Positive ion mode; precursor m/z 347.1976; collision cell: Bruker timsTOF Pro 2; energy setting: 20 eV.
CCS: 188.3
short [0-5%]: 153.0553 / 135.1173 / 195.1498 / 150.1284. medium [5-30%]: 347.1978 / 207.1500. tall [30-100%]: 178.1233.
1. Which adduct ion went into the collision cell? [M+H]+
2. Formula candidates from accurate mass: C20H22N6 (-0.8 ppm), C19H26N2O4 (+3.1 ppm), C16H30ClF3O2 (+4.9 ppm), C18H29F2O2P (+8.7 ppm), C15H28FN4O2P (-8.9 ppm); 38 CHNOPSFCl formulas within 10 ppm
3. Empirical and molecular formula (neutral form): C19H26N2O4
4. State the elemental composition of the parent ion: C19H27N2O4+
5. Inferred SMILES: C12CC3CC(C1)CN(C(=O)NCc1cc(C(=O)OC)c(C)o1)C(C2)C3
